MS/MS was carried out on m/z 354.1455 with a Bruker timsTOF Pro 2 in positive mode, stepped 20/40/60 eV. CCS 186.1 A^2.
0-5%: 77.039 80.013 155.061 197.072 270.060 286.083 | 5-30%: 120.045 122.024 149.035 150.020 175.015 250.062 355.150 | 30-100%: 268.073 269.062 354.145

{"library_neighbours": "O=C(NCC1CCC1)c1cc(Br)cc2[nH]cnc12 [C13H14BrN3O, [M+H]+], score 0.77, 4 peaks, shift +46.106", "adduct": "[M+H]+", "formula": "C19H19N3O4", "diagnostic_ions": "77.039 = phenyl", "smiles": "c1(-n2c(=O)[nH]c3oc(C)c(C(=O)NCC4CCC4)c3c2=O)ccccc1"}
